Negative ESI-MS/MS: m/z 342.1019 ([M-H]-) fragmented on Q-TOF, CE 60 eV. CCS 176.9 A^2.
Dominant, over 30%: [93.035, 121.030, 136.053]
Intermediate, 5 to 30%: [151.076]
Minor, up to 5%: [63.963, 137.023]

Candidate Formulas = C15H21NO6S (+0.6 ppm), C13H23F2NO3S2 (+1.3 ppm), C16H22FNO2S2 (+4.6 ppm), C13H20F3NO4S (+7.8 ppm), C19H21NOS2 (+7.9 ppm); 66 CHNOPSFCl formulas within 10 ppm
Formula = C15H21NO6S
Fragments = 151.076 C9H11O2-; 136.053 C8H8O2-; 93.035 C6H5O-
Smiles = c1(OC)cc(S(=O)(=O)N2CCCCC2C(=O)O)c(C)cc1OC
